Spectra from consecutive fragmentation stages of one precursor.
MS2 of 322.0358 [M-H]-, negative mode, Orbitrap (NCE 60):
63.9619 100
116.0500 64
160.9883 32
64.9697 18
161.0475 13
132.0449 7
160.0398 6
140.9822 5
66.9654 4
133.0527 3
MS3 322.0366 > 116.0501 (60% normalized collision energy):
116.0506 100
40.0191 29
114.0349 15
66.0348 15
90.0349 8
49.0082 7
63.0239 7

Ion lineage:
C12H11F3NO4S- -(C4H5F3O4S)-> C8H6N-
Formula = C12H12F3NO4S
Smiles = O=C(O)c1ccc2c(c1)CCN2S(=O)(=O)CCC(F)(F)F
